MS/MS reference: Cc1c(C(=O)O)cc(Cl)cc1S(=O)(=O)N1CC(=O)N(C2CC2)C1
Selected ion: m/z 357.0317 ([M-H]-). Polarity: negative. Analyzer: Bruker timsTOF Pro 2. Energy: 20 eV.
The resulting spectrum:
MAJOR, 30-100%: 189.0338
MODERATE, 5-30%: 125.0720 313.0412
MINOR, 0-5%: 357.0316
Ion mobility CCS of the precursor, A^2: 186.7
